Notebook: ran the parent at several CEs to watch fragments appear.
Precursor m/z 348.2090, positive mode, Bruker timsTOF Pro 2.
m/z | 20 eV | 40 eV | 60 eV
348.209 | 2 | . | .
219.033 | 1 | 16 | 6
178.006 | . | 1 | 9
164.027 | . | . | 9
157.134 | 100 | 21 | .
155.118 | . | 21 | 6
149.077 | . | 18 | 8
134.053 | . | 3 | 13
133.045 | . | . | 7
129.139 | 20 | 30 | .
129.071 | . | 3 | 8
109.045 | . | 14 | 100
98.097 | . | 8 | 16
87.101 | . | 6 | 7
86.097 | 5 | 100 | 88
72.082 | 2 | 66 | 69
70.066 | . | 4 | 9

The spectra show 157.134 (C8H17N2O+) as the strongest signal at low energy, with 109.045 (C7H6F+) taking its place at high energy.
ADDUCT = [M+H]+
FRAGMENTS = 157.134 C8H17N2O+, 155.118 C8H15N2O+, 149.077 C10H10F+, 134.053 C9H7F+, 129.139 C7H17N2+, 109.045 C7H6F+, 98.097 C6H12N+, 86.097 C5H12N+
FORMULA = C19H26FN3O2
SMILES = CCCN1CCCN(C(=O)NC2CC(c3ccccc3F)C2)CC1=O
